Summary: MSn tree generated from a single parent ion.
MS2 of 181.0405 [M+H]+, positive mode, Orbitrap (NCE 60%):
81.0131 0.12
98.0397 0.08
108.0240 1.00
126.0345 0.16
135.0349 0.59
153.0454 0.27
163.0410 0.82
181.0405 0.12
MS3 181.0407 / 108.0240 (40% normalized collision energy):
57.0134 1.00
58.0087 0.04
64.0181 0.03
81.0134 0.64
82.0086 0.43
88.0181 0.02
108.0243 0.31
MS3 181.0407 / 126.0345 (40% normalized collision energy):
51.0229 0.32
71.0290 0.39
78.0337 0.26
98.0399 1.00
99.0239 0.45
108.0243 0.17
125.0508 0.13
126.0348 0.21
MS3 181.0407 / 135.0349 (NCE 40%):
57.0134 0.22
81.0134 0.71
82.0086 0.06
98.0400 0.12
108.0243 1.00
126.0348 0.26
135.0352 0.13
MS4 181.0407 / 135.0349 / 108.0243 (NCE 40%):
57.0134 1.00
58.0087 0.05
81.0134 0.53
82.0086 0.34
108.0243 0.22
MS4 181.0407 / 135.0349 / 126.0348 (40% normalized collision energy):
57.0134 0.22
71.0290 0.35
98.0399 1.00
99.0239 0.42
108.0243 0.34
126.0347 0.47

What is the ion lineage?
C8H6FN2O2+, minus C2HNO gives C6H5FNO+
C8H6FN2O2+, minus CH2O2 gives C7H4FN2+, minus CHN gives C6H3FN+
Question: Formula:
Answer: C8H5FN2O2
Question: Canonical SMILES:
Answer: c1(C(=O)O)cc(F)cc2[nH]cnc12
Question: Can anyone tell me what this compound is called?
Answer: 6-fluoro-1H-1,3-benzodiazole-4-carboxylic acid
